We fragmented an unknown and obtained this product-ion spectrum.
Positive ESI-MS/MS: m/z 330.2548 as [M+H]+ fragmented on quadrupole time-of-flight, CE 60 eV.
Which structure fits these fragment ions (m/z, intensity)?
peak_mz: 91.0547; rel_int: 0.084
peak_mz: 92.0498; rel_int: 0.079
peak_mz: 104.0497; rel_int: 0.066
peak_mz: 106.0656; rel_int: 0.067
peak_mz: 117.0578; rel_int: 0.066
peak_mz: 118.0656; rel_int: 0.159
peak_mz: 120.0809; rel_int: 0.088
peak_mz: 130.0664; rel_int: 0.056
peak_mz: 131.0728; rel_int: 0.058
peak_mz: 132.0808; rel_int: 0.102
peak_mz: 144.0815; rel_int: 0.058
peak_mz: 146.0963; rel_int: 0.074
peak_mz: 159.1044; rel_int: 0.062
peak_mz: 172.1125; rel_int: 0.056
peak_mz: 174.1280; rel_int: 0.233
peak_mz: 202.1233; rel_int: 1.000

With [M+H]+ as the ion type, we get M = 330.2548 - 1.0073 = 329.2475.
Formula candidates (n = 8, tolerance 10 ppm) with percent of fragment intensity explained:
C20H31N3O +2.5 ppm, 100%
C10H29F2N9O +3.7 ppm, 46%
C15H31F4N3 +6.4 ppm, 43%
C13H28FN9 +7.1 ppm, 65%
C20H31N3O explains the most fragment signal, so it is taken as the formula (+2.5 ppm, 7 rings plus double bonds).
Identify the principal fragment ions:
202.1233 C13H16NO+, loss of C7H16N2
174.1280 C12H16N+, loss of C8H16N2O
146.0963 C10H12N+, loss of C10H20N2O
132.0808 C9H10N+, loss of C11H22N2O
120.0809 C8H10N+, loss of C12H22N2O
118.0656 C8H8N+, loss of C12H24N2O
92.0498 C6H6N+, loss of C14H26N2O
Structural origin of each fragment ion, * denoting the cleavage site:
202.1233 *C(=O)c1ccc(N2CCCCCC2)cc1
174.1280 *c1ccc(N2CCCCCC2)cc1
The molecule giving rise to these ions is C(CC)N(C(=O)c1ccc(N2CCCCCC2)cc1)C1CCNC1 (C20H31N3O).
